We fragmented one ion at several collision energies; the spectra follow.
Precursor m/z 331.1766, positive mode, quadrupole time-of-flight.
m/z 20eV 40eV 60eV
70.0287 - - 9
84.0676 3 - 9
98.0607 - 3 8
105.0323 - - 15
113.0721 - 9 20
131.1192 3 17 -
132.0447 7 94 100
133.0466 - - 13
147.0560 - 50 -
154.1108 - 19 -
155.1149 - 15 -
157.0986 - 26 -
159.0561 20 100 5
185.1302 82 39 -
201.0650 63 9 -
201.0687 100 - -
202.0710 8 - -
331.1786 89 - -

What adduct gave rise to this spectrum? [M+H]+. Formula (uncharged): C17H22N4O3. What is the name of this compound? 1-{3-[4-(2-hydroxyethyl)piperazin-1-yl]-3-oxopropyl}-1,4-dihydrocinnolin-4-one. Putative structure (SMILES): O=C(CCn1ncc(=O)c2ccccc21)N1CCN(CCO)CC1.
